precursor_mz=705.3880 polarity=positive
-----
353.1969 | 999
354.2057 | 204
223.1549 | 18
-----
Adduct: [2M+H]+. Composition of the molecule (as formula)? C20H24N4O2. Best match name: 1-(1-methyl-4,5,6,7-tetrahydro-1H-indazole-6-carbonyl)-7-phenyl-1,4-diazepan-5-one. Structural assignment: Cn1ncc2c1CC(C(=O)N1CCNC(=O)CC1c1ccccc1)CC2. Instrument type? Bruker timsTOF Pro 2. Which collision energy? 40 eV. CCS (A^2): 262.7.
